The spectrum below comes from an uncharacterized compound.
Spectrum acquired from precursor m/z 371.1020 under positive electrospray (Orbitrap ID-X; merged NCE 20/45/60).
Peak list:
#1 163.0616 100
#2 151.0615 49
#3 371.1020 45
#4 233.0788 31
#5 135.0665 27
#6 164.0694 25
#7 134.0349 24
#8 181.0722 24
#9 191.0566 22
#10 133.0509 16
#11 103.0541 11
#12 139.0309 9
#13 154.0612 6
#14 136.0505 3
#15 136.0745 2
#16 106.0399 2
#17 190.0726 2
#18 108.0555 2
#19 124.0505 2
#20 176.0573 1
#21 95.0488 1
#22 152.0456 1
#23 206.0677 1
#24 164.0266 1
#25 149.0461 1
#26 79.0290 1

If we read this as [M+H]+, the neutral should be 371.1020 - 1.0073 = 370.0947 Da.
Elemental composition C17H15ClN6O2 (+0.6 ppm, RDBE 13), picked from 72 formulas within 5 ppm.
Main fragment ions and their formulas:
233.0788 C9H9N6O2+, loss of C8H7Cl
163.0616 C7H7N4O+, loss of C10H9ClN2O
151.0615 C6H7N4O+, loss of C11H9ClN2O
135.0665 C6H7N4+, loss of C11H9ClN2O2
134.0349 C6H4N3O+, loss of C11H12ClN3O
Here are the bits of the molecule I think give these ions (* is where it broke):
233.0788 *c1noc(Cn2cnc3ncn(C)c3c2=O)n1
163.0616 *Cn1cnc2ncn(C)c2c1=O
151.0615 *n1cnc2ncn(C)c2c1=O
Structure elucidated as Cn1cnc2ncn(Cc3nc(CCc4ccc(Cl)cc4)no3)c(=O)c21; its formula is C17H15ClN6O2.
